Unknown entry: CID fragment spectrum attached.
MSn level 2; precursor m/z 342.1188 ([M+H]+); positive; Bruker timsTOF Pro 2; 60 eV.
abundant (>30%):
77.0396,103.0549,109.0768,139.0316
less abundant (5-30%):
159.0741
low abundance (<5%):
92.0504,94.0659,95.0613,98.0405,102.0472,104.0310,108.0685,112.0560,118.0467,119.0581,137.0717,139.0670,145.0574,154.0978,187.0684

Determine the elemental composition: C16H18ClF2N3O. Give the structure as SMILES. Cc1nn(C(F)F)c(C)c1CC(=O)NC(C)c1ccc(Cl)cc1.
